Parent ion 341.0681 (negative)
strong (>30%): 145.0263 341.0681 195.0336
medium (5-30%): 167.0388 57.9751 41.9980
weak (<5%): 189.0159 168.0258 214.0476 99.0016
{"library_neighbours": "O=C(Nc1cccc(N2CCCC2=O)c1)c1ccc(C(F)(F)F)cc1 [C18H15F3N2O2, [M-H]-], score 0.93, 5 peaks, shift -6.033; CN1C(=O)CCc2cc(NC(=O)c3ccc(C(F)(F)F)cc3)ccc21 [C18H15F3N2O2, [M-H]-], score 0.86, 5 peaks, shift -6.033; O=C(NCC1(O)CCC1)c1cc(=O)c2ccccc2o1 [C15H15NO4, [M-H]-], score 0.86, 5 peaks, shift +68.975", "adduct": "[M-H]-", "neutral_mass": "342.0762", "formula": "C14H13F3N4OS", "fragments": "195.0336 C7H7N4OS-, 41.9980 CNO-", "groups": "amide; benzene ring; trifluoromethyl", "name": "N-[1-(5-Methyl-1,3,4-thiadiazol-2-yl)azetidin-3-yl]-2-(trifluoromethyl)benzamide", "smiles": "n1nc(N2CC(NC(=O)c3ccccc3C(F)(F)F)C2)sc1C", "instrument": "Orbitrap ID-X", "collision_energy": "NCE 20%"}
